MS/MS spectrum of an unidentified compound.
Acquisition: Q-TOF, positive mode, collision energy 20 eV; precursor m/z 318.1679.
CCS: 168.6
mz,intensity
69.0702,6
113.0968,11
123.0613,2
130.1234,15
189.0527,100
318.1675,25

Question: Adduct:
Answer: [M+H]+
Question: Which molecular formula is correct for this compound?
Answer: C16H22F3NO2
Question: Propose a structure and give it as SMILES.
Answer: CC1CC(NC(C)c2ccccc2OC(F)(F)F)CC(C)O1
Question: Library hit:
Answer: 2,6-dimethyl-N-{1-[2-(trifluoromethoxy)phenyl]ethyl}oxan-4-amine
